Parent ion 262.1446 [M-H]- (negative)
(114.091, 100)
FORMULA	C15H21NO3
PRECURSOR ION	C15H20NO3-
FRAGMENTS	114.091 C6H12NO-
RDBE	6
GROUPS	carboxylic acid, amide, benzene ring
SMILES	CC(C)(C)CC(=O)NCc1ccc(CC(=O)O)cc1
INSTRUMENT	Bruker timsTOF Pro 2
COLLISION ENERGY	stepped 20/40/60 eV
CCS	187.2
